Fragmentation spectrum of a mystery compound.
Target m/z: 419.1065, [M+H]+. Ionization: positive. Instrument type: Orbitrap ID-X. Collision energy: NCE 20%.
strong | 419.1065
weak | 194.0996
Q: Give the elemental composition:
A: C18H21F3N2O2S2
Q: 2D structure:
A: O=S(=O)(NCCN1CCC(c2cccs2)CC1)c1ccc(C(F)(F)F)cc1
